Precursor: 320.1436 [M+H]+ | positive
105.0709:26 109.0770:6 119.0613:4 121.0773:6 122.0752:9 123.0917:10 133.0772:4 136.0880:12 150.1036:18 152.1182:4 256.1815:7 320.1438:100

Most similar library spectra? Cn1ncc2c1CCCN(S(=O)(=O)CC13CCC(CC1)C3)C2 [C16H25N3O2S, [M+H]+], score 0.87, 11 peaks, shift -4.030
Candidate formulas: C16H21N3O2S (+2.7 ppm), C15H26ClNO2S (-3.0 ppm), C10H23F2N3O4S (-4.4 ppm), C12H21N3O7 (-5.1 ppm), C11H22ClN7S (+5.4 ppm); 43 CHNOPSFCl formulas within 10 ppm
Elemental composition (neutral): C16H21N3O2S
Note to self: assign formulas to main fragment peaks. 150.1036 C8H12N3+; 136.0880 C7H10N3+; 105.0709 C8H9+
Give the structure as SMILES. Cc1ccc(CS(=O)(=O)N2CCCc3c(cnn3C)C2)cc1
Which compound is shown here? 1-methyl-5-[(4-methylphenyl)methanesulfonyl]-1H,4H,5H,6H,7H,8H-pyrazolo[4,3-c]azepine
Which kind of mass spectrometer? Bruker timsTOF Pro 2
Which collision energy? 20/40/60 eV combined
CCS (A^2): 176.5
